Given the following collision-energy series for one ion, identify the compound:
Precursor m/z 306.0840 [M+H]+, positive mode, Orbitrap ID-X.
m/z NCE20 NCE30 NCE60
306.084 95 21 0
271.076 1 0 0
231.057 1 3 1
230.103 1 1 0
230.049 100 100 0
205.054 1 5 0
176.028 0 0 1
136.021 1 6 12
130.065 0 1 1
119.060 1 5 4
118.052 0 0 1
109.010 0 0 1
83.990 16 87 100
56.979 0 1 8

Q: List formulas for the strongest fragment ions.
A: 230.049 C10H8N5S+
Q: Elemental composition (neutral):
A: C13H15N5S2
Q: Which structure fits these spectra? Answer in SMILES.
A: c1(C)ccc(-c2nn3c(CSCCC)nnc3s2)cn1
